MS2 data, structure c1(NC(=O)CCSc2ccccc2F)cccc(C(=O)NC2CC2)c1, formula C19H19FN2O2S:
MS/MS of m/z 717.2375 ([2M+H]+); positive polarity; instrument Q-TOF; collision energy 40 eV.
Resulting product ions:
|Ion m/z|Relative|Ion|
|-----|-----|-----|
|120.0444|8|C7H6NO+|
|177.1022|27|C10H13N2O+|
|302.0651|100|C16H13FNO2S+|
|359.1222|24|C19H20FN2O2S+|
Ion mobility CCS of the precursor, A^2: 257.9
